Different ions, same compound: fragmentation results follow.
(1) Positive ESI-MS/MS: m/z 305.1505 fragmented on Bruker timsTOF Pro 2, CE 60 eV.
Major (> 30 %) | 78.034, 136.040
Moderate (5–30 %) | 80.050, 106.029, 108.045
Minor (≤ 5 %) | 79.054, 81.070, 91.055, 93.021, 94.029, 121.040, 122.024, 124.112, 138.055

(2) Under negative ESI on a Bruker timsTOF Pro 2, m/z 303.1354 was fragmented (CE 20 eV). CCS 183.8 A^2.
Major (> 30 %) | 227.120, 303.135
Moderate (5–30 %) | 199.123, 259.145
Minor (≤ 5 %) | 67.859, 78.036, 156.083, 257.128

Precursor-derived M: 304.1432 from 305.1505 as [M+H]+; 304.1427 from 303.1354 as [M-H]-.
Q: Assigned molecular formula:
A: C16H20N2O4
Q: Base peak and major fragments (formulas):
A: from the [M+H]+ precursor, 136.040 C7H6NO2+, 108.045 C6H6NO+, 106.029 C6H4NO+, 80.050 C5H6N+, 78.034 C5H4N+
Q: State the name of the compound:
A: 1-(2-methoxypyridine-3-carbonyl)-octahydro-1H-indole-2-carboxylic acid
Q: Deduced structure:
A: C(=O)(c1cccnc1OC)N1C(C(=O)O)CC2CCCCC21
